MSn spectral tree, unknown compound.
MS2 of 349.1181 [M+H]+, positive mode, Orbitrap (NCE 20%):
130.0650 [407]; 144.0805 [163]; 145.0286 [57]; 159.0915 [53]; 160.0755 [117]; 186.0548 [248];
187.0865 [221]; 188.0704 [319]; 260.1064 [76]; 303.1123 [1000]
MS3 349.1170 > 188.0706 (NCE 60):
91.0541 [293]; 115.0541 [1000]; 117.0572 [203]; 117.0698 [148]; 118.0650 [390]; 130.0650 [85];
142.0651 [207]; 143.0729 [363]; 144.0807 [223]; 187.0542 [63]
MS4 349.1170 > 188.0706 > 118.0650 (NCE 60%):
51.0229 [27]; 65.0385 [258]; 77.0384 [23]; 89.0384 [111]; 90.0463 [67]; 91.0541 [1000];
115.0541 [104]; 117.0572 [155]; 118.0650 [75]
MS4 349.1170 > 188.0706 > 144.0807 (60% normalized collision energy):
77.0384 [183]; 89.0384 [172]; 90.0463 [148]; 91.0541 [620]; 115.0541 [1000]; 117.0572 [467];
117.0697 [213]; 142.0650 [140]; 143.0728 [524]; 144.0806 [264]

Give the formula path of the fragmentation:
C20H17N2O4+ -(C9H7NO2)-> C11H10NO2+ -(C3H2O2)-> C8H8N+
C20H17N2O4+ -(C9H7NO2)-> C11H10NO2+ -(CO2)-> C10H10N+
Formula	C20H16N2O4
Smiles	O=C(NC(Cc1c[nH]c2ccccc12)C(=O)O)c1cc2ccccc2o1
